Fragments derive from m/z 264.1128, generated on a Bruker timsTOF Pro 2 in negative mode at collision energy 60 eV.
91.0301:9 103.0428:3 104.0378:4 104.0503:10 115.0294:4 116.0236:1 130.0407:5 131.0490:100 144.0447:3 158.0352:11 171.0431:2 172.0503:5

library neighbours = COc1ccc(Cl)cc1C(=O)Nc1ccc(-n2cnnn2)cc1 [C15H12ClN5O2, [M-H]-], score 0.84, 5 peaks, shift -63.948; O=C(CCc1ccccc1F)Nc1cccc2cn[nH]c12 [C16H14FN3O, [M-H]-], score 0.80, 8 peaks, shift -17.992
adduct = [M-H]-
candidate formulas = C10H20ClN3O3 (+2.9 ppm), C9H20N3O4P (+3.5 ppm), C16H15N3O (-5.4 ppm), C13H16FN3O2 (-9.7 ppm); 11 CHNOPSFCl formulas within 10 ppm
formula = C16H15N3O
fragments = 172.0503 C9H6N3O-; 158.0352 C8H4N3O-; 131.0490 C9H7O-; 130.0407 C7H4N3-; 115.0294 C7H3N2-
neutral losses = C7H8 (toluene) to 172.0503
smiles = O=C(CCc1ccccc1)Nc1cccc2cn[nH]c12
